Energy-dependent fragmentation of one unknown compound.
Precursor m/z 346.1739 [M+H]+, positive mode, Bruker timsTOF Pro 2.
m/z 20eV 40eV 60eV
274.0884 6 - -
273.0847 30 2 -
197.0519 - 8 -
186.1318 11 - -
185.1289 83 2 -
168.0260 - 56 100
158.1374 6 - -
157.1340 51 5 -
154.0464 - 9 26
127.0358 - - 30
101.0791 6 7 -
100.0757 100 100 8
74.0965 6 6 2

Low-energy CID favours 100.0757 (C5H10NO+), whereas high-energy CID favours 168.0260 (C8H4F2NO+).
Q: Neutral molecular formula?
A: C16H22F3N3O2
Q: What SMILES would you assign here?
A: c1ccc(C(F)(F)F)c(NC(=O)CN(CC)C(=O)N(C)C(C)C)c1
